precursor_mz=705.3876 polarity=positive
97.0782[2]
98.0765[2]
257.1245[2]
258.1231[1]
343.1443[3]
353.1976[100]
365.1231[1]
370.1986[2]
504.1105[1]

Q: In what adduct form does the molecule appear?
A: [2M+H]+
Q: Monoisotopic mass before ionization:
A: 352.1899
Q: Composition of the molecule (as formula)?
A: C20H24N4O2
Q: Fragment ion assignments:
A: 353.1976 C20H25N4O2+
Q: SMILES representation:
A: Cc1c(C(C)NC(=O)NCCOc2ccc3ccccc3c2)cnn1C
Q: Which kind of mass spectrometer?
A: Bruker timsTOF Pro 2
Q: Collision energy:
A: 20 eV
Q: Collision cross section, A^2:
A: 249.8
